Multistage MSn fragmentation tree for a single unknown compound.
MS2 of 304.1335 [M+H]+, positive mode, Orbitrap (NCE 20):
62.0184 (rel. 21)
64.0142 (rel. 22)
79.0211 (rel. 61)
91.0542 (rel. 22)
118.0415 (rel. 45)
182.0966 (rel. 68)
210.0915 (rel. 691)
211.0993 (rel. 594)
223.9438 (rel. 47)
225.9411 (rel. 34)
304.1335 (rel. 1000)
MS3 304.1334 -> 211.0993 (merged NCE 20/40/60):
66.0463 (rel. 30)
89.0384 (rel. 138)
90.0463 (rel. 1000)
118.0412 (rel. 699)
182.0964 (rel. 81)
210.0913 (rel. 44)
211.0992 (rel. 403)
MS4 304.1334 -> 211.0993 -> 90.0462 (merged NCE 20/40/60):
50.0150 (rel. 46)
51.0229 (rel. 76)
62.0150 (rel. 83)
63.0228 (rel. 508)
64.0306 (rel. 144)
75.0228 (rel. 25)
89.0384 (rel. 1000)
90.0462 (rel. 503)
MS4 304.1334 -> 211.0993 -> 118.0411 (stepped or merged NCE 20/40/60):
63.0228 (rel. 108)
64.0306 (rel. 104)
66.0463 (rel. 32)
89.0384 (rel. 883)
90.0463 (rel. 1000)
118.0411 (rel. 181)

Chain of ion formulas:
C20H18NO2+ -(C6H5O)-> C14H13NO+ -(C7H7NO)-> C7H6+
C20H18NO2+ -(C6H5O)-> C14H13NO+ -(C6H7N)-> C8H6O+
Formula: C20H17NO2
Suggested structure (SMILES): O=C(Nc1ccccc1)c1ccc(COc2ccccc2)cc1
